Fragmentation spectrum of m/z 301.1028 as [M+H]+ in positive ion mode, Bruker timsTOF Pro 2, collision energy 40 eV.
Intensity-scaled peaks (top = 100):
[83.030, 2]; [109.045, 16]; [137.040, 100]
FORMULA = C13H17FN2O3S
SMILES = c1(C)cccc(C(=O)N2CCCC(S(N)(=O)=O)C2)c1F
